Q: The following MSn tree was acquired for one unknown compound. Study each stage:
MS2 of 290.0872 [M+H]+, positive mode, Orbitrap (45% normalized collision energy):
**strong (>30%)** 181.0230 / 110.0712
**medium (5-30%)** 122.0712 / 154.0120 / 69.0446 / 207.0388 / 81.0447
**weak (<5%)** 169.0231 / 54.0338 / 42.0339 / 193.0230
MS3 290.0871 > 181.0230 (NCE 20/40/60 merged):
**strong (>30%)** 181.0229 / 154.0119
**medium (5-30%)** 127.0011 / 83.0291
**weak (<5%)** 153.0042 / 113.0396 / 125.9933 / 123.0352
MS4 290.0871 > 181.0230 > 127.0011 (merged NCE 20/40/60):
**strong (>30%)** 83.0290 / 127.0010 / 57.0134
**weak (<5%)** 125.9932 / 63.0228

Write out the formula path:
C13H13FN5S+ -(C5H7N3)-> C8H6FN2S+ -(C2H2N2)-> C6H4FS+
What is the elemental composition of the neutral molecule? C13H12FN5S. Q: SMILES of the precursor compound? Cc1nc(C2CN(c3nc4cccc(F)c4s3)C2)n[nH]1.
